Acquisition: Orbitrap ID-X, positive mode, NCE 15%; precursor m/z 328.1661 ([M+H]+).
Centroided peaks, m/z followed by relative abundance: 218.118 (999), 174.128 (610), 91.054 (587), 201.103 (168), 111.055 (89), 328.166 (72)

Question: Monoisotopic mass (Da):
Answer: 327.1583
Question: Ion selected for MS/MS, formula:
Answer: C18H22N3O3+
Question: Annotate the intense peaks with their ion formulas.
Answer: 218.118 C13H16NO2+; 174.128 C12H16N+; 111.055 C5H7N2O+; 91.054 C7H7+
Question: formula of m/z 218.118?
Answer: C13H16NO2+
Question: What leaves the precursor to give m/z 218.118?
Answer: C5H6N2O
Question: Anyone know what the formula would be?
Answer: C18H21N3O3
Question: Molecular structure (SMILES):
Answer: Cc1nccc(OC2CCCN(C(=O)OCc3ccccc3)C2)n1
